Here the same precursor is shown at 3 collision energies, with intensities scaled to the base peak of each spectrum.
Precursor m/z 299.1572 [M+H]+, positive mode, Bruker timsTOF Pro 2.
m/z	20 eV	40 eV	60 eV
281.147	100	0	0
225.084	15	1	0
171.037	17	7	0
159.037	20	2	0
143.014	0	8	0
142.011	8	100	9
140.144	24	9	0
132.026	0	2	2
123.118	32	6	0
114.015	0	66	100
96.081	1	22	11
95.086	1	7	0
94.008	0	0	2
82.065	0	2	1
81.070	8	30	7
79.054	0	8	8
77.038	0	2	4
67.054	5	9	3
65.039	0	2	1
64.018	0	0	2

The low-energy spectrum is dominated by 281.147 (C15H19F2N2O+), the high-energy spectrum by 114.015 (C5H2F2N+).
- Give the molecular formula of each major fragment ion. 281.147 C15H19F2N2O+, 225.084 C11H11F2N2O+, 171.037 C7H5F2N2O+, 159.037 C6H5F2N2O+, 142.011 C6H2F2NO+, 140.144 C9H18N+, 123.118 C9H15+, 114.015 C5H2F2N+
- Formula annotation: C15H20F2N2O2
- What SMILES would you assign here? CC(C)CC1(CO)CCCN1C(=O)c1ncc(F)cc1F
